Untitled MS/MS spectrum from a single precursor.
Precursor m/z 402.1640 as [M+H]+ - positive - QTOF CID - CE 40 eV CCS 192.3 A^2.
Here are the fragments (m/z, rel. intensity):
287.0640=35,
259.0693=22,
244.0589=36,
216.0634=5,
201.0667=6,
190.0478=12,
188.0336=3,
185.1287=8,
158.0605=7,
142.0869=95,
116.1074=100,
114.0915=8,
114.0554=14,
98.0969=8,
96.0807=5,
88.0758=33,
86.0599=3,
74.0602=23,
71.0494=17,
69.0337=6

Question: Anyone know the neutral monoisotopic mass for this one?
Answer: 401.1562
Question: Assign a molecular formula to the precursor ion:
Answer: C18H23F3N3O4+
Question: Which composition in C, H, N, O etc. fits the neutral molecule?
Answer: C18H22F3N3O4
Question: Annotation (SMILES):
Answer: CCN(C(=O)NC1CCN(c2cccc(OC(F)(F)F)c2)C1=O)C1CCOC1
